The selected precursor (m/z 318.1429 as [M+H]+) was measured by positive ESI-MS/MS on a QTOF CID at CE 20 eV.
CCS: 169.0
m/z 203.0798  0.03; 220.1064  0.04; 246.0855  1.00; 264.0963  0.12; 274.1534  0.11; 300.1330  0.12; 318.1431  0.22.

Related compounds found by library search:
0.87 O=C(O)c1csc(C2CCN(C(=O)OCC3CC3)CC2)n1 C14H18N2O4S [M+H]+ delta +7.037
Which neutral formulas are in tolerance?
C16H22ClF2NO (-0.6 ppm), C14H18F3N3O2 (+1.6 ppm), C12H23N5OS2 (+3.9 ppm), C7H15F4N9O (+6.5 ppm), C11H22F3N3O2S (-9.0 ppm); 39 CHNOPSFCl formulas within 10 ppm
Elemental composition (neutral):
C14H18F3N3O2
What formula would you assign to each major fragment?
300.1330 C14H17F3N3O+; 274.1534 C13H19F3N3+; 264.0963 C10H13F3N3O2+; 246.0855 C10H11F3N3O+; 220.1064 C9H13F3N3+
Best-matching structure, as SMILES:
C1CN(C(=O)OCC2CC2)CCC1c1ncc(C(F)(F)F)[nH]1
